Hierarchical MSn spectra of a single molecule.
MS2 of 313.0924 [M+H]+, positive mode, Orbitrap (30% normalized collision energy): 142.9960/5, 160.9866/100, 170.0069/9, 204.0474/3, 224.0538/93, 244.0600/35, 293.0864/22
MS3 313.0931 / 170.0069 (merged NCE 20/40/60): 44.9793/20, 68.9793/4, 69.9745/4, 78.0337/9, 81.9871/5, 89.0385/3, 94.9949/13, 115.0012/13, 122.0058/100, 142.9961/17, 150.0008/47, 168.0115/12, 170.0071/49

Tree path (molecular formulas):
C13H15F2N4OS+, minus C6H10FN3 gives C7H5FNOS+
FORMULA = C13H14F2N4OS
SMILES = O=C(c1ccsc1C(F)F)N1CCCC(n2cncn2)C1
